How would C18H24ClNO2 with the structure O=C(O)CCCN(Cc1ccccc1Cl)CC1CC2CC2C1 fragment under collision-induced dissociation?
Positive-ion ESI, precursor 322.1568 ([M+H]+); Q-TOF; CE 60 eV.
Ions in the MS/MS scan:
strong (30-100%): m/z 125.0157
medium (5-30%): m/z 89.0392	99.0002
